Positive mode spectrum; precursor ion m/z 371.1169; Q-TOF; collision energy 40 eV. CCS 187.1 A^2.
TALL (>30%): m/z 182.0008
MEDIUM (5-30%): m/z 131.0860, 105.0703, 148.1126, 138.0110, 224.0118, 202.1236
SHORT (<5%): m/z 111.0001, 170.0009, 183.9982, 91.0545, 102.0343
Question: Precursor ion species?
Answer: [M+H]+
Question: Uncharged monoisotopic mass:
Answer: 370.1084
Question: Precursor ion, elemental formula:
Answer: C20H20ClN2O3+
Question: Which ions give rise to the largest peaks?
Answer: 182.0008 C8H5ClNO2+; 131.0860 C10H11+; 105.0703 C8H9+
Question: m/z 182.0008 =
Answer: C8H5ClNO2+
Question: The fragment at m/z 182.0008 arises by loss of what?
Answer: C12H15NO
Question: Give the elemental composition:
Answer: C20H19ClN2O3
Question: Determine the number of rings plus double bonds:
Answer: 12
Question: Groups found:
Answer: amide; benzene ring; aryl chloride
Question: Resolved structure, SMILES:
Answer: O=C(CCn1c(=O)oc2cc(Cl)ccc21)N1CCCc2ccccc2C1
